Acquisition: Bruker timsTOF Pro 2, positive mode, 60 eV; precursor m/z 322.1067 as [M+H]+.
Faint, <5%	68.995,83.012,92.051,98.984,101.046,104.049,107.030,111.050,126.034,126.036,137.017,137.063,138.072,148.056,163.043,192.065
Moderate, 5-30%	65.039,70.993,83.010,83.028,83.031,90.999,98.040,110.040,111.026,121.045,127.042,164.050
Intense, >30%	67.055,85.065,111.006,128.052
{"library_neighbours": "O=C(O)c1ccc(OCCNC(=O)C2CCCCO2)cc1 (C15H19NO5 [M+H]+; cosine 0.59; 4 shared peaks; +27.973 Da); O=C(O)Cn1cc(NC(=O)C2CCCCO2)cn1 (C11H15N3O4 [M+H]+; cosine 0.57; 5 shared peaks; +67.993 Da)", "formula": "C14H15F4NO3", "fragments": "111.006 C3H2F3O+; 110.040 C6H5FN+; 90.999 C3HF2O+; 85.065 C5H9O+; 67.055 C5H7+", "rdbe": "6", "smiles": "O=C(CC(F)(F)F)Nc1cc(F)ccc1OCC1CCCO1", "name": "3,3,3-trifluoro-N-{5-fluoro-2-[(oxolan-2-yl)methoxy]phenyl}propanamide"}
